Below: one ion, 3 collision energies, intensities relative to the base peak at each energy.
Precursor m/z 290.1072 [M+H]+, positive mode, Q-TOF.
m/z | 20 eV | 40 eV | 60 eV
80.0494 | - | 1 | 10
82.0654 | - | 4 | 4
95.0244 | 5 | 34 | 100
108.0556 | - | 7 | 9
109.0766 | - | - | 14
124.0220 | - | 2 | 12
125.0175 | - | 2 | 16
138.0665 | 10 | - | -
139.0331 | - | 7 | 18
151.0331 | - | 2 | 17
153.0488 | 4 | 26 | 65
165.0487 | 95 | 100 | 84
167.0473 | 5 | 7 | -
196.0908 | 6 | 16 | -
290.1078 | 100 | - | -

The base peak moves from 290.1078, C13H16N5OS+, at the lowest energy to 95.0244, C4H3N2O+, at the highest.
{"formula": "C13H15N5OS", "smiles": "Cc1cn2c(CN(C)C(=O)c3cc[nH]n3)c(C)nc2s1", "name": "N-({2,6-dimethylimidazo[2,1-b][1,3]thiazol-5-yl}methyl)-N-methyl-1H-pyrazole-3-carboxamide"}
